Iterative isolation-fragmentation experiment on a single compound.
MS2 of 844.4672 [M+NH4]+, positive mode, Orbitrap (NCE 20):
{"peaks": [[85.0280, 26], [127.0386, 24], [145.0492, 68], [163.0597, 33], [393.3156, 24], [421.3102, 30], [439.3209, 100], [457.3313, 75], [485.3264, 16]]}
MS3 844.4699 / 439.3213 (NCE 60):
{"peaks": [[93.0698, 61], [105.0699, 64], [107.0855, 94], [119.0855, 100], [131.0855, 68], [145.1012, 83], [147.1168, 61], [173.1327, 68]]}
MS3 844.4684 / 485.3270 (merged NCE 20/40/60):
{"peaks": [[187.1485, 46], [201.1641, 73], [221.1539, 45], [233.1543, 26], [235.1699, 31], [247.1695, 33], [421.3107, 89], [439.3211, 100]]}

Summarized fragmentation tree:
C42H70NO16+, minus C13H27NO13 gives C29H43O3+
C42H70NO16+, minus C12H25NO11 gives C30H45O5+
1. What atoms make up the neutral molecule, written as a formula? C42H66O16
2. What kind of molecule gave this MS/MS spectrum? Terpene glycosides
3. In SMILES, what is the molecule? CC1CCC2(C(=O)OC3OC(COC4OC(CO)C(O)C(O)C4O)C(O)C(O)C3O)CCC3(C)C(=CCC4C5(C)CCC(O)C(C)(C(=O)O)C5CCC43C)C2C1(C)O
